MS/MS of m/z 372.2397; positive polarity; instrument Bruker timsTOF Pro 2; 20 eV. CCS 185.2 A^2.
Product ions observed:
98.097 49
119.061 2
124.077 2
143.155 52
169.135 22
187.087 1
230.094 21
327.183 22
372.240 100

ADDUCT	[M+H]+
CANDIDATE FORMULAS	C20H29N5O2 (+0.8 ppm), C20H37NOS2 (+2.1 ppm), C15H30ClN9 (+3.1 ppm), C15H35FN3O4P (-6.7 ppm), C18H28F3N5 (+7.4 ppm); 29 CHNOPSFCl formulas within 10 ppm
FORMULA	C20H29N5O2
FRAGMENTS	169.135 C9H17N2O+, 143.155 C8H19N2+, 98.097 C6H12N+
GROUPS	tertiary amine; urea; benzene ring; piperidine
SMILES	CC(CNC(=O)N1CCC(CN(C)C)CC1)c1nc(-c2ccccc2)no1
